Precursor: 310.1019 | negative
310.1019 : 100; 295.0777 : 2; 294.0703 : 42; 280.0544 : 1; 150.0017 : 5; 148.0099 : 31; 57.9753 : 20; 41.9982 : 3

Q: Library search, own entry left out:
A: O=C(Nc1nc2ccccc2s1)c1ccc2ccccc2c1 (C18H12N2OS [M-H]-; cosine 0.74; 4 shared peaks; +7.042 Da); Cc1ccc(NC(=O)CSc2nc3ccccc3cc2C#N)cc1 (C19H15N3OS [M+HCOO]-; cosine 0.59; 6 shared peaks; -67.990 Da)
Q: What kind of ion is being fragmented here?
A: [M-H]-
Q: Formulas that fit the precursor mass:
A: C17H17N3OS (-0.2 ppm), C9H18F5N3OS (+0.3 ppm), C16H19ClFNO2 (+1.1 ppm), C6H17ClF3N7O2 (+2.4 ppm); 18 CHNOPSFCl formulas within 5 ppm
Q: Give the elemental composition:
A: C17H17N3OS
Q: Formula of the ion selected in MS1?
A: C17H16N3OS-
Q: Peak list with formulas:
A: 294.0703 C16H12N3OS-, 148.0099 C7H4N2S-
Q: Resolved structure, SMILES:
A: CC(C)(C)c1cc(C(=O)Nc2nc3ccccc3s2)ccn1
Q: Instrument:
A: Orbitrap ID-X, MSn scans merged into one pseudo-MS2
Q: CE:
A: merged NCE 20/40/60
